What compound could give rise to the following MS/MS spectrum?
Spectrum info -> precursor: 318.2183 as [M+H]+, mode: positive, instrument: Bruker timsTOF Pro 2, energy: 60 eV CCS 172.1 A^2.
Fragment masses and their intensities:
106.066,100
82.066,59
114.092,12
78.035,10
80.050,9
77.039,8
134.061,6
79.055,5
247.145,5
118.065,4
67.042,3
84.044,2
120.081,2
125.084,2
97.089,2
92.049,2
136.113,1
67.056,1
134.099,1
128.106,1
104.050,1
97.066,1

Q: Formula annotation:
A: C18H27N3O2
Q: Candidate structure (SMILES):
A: COC1CC(CN2CCCC2)N(C(=O)CCc2ccncc2)C1
